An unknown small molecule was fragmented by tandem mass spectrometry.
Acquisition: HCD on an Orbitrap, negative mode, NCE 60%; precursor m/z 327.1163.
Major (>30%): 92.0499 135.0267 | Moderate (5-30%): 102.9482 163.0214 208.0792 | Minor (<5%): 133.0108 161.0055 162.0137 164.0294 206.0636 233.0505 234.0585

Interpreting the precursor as [M-H]- gives M = 327.1163 + 1.0073, i.e. 328.1236 Da.
Formula: C18H20N2O2S, -3.0 ppm, RDBE 10 (one of 30 candidates at 5 ppm).
Fragment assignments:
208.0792 C11H14NOS-, loss of C7H5NO
206.0636 C11H12NOS-, loss of C7H7NO
163.0214 C9H7OS-, loss of C9H12N2O
135.0267 C8H7S-, loss of C10H12N2O2
92.0499 C6H6N-, loss of C12H13NO2S
Structural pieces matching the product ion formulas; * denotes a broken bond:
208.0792 *C1CCc2sc(C(=O)N(C)C)cc2C1
206.0636 *C1CCc2sc(C(=O)N(C)C)cc2C1
135.0267 *c1cc2c(s1)CCC(*)C2
92.0499 *Nc1ccccc1
The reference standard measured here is N2,N2-DIMETHYL-N5-PHENYL-4,5,6,7-TETRAHYDRO-1-BENZOTHIOPHENE-2,5-DICARBOXAMIDE, C18H20N2O2S, CN(C)C(=O)c1cc2c(s1)CCC(C(=O)Nc1ccccc1)C2.
